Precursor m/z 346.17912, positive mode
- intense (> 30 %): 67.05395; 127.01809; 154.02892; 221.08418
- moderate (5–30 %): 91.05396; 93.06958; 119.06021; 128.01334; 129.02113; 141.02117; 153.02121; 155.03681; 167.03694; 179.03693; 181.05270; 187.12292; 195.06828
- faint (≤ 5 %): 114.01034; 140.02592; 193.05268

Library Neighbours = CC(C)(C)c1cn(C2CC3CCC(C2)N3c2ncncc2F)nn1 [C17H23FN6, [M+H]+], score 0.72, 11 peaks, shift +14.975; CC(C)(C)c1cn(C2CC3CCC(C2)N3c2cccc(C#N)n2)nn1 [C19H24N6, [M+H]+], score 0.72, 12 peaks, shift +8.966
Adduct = [M+H]+
Formula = C18H24ClN5
Fragments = 221.08418 C12H14ClN2+, 154.02892 C7H7ClN2+, 67.05395 C5H7+
Rdbe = 9
Smiles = CC(C)(C)c1cn(C2CC3CCC(C2)N3c2ccncc2Cl)nn1
Instrument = Orbitrap ID-X
Collision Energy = 60% (normalized)
